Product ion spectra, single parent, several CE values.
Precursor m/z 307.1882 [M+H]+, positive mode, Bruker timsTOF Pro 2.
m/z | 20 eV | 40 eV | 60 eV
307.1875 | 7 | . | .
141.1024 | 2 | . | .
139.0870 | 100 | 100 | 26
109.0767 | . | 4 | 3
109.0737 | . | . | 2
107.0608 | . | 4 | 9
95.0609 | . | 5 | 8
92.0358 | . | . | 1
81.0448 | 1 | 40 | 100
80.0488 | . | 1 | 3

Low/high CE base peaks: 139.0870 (C7H11N2O+) / 81.0448 (C4H5N2+).
fragments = 139.0870 C7H11N2O+; 81.0448 C4H5N2+
formula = C14H22N6O2
smiles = COCCn1cc(CN2CC(OC)C(c3c[nH]nn3)C2)cn1
